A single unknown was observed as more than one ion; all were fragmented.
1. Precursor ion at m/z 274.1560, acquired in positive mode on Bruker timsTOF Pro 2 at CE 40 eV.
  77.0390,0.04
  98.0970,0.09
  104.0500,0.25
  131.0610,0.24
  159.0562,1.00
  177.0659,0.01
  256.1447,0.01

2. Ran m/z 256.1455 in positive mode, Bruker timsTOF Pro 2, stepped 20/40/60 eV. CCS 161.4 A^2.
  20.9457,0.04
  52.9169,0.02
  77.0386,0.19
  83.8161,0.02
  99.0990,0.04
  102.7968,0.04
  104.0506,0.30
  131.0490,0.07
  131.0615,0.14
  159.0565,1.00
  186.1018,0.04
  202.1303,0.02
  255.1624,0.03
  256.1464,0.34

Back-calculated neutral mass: 273.1487 from 274.1560 as [M+H]+, 273.1488 from 256.1455 as [M+H-H2O]+.
FORMULA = C15H19N3O2
FRAGMENTS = from the [M+H-H2O]+ precursor, 159.0565 C9H7N2O+; 131.0615 C8H7N2+; 104.0506 C7H6N+; 77.0386 C6H5+
SMILES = CC1(CO)CCCN1C(=O)c1cc(C)cc2c[nH]nc12
